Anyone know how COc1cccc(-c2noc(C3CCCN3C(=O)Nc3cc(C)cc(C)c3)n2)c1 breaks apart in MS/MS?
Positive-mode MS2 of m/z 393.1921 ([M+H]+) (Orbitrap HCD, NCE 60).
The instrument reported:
70.0648; 100 = C4H8N+,
175.0503; 34 = C9H7N2O2+,
125.0594; 12,
135.0550; 4 = C7H7N2O+,
95.0488; 3 = C6H7O+
